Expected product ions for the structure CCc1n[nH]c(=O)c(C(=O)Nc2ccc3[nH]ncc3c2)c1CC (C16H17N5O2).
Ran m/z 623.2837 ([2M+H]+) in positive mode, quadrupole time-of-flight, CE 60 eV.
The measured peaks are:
M/Z,norm. int. %,label
134.074,39,
179.081,100,C9H11N2O2+
294.136,31,C16H16N5O+
